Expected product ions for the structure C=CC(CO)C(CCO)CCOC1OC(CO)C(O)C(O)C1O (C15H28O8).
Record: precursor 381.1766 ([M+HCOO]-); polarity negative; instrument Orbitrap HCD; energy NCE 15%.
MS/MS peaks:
strong (>30%): 44.9979 [CHO2-] 335.1691 [C15H27O8-] 381.1746
medium (5-30%): 317.1588 [C15H25O7-]
weak (<5%): 161.0454 [C6H9O5-]
